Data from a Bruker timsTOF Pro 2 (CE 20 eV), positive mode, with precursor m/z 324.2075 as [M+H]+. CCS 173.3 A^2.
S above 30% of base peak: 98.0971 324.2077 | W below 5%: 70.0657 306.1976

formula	C20H25N3O
fragments	306.1976 C20H24N3+; 98.0971 C6H12N+
smiles	CN1CCC(Nc2ccccc2NC(=O)Cc2ccccc2)CC1
